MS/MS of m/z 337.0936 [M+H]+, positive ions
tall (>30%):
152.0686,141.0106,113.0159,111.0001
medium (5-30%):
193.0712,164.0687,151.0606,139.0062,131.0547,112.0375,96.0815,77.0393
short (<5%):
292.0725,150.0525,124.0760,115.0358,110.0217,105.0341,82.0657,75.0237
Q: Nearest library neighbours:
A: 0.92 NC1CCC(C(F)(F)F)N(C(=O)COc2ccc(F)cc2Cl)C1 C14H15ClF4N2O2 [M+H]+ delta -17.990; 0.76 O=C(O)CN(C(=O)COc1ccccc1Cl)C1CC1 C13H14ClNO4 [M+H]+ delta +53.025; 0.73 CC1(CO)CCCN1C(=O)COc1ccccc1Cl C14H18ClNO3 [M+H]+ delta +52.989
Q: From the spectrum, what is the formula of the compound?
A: C14H16ClF3N2O2
Q: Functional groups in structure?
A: amide, primary amine, benzene ring, piperidine, trifluoromethyl, aryl chloride
Q: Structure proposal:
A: NC1CCC(C(F)(F)F)N(C(=O)COc2ccc(Cl)cc2)C1
Q: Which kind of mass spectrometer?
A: Bruker timsTOF Pro 2
Q: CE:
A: 40 eV
Q: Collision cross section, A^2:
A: 168.2
